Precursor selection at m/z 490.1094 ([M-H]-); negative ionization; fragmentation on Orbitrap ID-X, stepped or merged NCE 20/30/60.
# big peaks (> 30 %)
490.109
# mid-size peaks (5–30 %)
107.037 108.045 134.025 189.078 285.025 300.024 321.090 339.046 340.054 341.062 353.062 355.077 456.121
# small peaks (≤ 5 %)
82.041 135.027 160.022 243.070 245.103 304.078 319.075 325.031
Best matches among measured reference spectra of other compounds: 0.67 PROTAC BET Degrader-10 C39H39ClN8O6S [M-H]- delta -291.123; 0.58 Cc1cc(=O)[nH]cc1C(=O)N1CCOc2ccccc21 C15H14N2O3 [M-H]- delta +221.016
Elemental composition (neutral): C25H22ClN5O2S
Calculated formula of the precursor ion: C25H21ClN5O2S-
Note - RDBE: 17
Superclass/class: Organoheterocyclic compounds / Thienodiazepines
Compound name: birabresib
Structure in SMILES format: Cc1sc2c(c1C)C(c1ccc(Cl)cc1)=NC(CC(=O)Nc1ccc(O)cc1)c1nnc(C)n1-2
